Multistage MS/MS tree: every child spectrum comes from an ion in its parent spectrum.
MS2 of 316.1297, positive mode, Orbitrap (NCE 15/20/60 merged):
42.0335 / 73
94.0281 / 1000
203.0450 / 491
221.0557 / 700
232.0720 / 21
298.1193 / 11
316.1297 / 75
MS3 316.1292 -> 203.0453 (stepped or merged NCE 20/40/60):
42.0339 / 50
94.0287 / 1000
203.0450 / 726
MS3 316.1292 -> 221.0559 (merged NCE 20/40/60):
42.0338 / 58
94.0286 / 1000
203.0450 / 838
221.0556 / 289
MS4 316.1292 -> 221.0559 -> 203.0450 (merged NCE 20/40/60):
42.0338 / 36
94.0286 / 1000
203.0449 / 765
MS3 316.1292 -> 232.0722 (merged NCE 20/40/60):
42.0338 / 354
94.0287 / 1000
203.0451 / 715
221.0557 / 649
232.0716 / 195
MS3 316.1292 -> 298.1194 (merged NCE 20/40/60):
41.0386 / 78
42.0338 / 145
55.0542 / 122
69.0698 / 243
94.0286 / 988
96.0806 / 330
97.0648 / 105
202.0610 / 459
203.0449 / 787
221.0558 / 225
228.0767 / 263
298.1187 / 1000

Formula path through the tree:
C16H18N3O4+ -(C6H11NO)-> C10H7N2O3+
C16H18N3O4+ -(C5H8O)-> C11H10N3O3+
C16H18N3O4+ -(H2O)-> C16H16N3O3+
1. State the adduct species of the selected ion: [M+H]+
2. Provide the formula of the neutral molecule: C16H17N3O4
3. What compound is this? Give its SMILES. Cc1nc(-c2ccco2)[nH]c(=O)c1C(=O)N1CCC2CC2(O)C1
